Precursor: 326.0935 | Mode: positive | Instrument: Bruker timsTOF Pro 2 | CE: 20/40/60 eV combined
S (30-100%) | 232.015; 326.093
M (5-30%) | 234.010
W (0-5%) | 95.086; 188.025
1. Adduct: [M+Na]+
2. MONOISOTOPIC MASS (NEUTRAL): 303.1041
3. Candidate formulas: C15H17N3O2S (+0.4 ppm), C11H20ClF2NO4 (-2.0 ppm), C11H13N9S (+9.3 ppm), C11H23ClFNO3S (-9.4 ppm); 45 CHNOPSFCl formulas within 10 ppm
4. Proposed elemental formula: C15H17N3O2S
5. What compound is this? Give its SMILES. Cn1cc(-c2nc(C(=O)OC3CC4CCC3C4)cs2)cn1
